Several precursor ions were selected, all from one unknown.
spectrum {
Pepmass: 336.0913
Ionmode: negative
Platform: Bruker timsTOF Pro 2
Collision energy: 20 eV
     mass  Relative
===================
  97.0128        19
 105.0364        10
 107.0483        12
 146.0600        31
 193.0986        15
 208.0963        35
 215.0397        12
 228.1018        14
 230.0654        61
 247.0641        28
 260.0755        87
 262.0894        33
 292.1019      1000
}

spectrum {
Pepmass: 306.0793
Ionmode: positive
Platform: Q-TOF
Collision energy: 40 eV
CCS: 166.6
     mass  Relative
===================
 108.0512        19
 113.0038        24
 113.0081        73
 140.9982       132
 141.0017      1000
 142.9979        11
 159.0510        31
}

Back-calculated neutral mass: 337.0986 from 336.0913 as [M-H]-, 337.0982 from 306.0793 as [M+H-CH3OH]+.
{"formula": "C16H19NO5S", "fragments": "from the [M-H]- precursor, 292.1019 C15H18NO3S-; 262.0894 C14H16NO2S-; 260.0755 C14H14NO2S-; 230.0654 C13H12NOS-; 208.0963 C11H14NO3-", "smiles": "COCc1ccc(C2COCCN2Cc2ccc(C(=O)O)s2)o1"}
